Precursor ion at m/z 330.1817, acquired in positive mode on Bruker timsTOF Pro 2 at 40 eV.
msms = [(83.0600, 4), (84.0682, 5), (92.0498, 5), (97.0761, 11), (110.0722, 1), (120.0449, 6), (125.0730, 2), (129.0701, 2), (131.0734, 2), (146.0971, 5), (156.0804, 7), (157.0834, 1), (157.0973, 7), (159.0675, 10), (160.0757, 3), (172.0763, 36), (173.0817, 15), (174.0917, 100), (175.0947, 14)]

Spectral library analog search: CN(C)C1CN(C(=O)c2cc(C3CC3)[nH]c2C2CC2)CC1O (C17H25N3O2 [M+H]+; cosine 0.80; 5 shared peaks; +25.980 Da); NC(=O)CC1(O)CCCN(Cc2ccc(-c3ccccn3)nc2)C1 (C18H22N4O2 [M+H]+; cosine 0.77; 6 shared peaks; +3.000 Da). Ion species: [M+H]+. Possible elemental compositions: C18H23N3O3 (+1.5 ppm), C13H23F4N3O2 (+5.4 ppm), C16H20FN7 (-6.1 ppm), C15H27N3O3S (-8.8 ppm); 35 CHNOPSFCl formulas within 10 ppm. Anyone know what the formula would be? C18H23N3O3. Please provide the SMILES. COCC(=O)N1CCN(Cc2ccc(O)c3nc(C)ccc23)CC1. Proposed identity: 1-{4-[(8-hydroxy-2-methylquinolin-5-yl)methyl]piperazin-1-yl}-2-methoxyethan-1-one.
